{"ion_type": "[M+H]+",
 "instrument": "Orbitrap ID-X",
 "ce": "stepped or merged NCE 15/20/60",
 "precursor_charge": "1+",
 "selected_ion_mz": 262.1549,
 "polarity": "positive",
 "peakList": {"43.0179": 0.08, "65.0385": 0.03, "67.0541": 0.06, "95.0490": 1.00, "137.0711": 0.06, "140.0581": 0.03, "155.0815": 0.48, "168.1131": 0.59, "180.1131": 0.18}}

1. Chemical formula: C14H19N3O2
2. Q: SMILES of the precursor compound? Cc1ccc(CN(C)C(=O)c2cc(C(C)C)[nH]n2)o1
